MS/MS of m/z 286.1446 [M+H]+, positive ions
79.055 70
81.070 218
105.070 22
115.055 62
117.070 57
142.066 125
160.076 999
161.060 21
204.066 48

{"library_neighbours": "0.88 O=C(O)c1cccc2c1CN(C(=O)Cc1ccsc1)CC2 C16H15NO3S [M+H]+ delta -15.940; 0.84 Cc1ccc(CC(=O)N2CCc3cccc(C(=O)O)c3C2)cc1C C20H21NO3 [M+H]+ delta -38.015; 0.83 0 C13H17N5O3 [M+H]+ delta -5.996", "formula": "C17H19NO3", "smiles": "O=C(O)c1cccc2c1CN(C(=O)C1CC=CCC1)CC2", "instrument": "Bruker timsTOF Pro 2", "collision_energy": "40 eV"}
